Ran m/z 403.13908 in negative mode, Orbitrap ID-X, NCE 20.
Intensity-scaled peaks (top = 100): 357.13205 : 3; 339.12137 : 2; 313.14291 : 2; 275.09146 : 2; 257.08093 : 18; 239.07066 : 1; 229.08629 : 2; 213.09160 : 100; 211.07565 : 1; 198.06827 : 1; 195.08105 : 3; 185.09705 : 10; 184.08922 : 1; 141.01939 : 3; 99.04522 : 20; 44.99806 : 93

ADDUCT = [M+HCOO]-
NEUTRAL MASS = 358.1416
PRECURSOR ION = C21H23O8-
FRAGMENTS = 213.09160 C14H13O2-; 99.04522 C5H7O2-; 44.99806 CHO2-
FORMULA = C20H22O6
RDBE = 10
CLASS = Fatty Acyls / Fatty acid esters
NP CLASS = Terpenoids > Sesquiterpenoids > Guaiane sesquiterpenoids
GROUPS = ester, lactone, ketone, alcohol
SMILES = C=C1C(=O)OC2C3C(C)=CC(=O)C3=C(C)C(OC(=O)C(C)=CC)C(O)C12
NAME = Deoxypumilin
REPORTED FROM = Blainvillea acmella
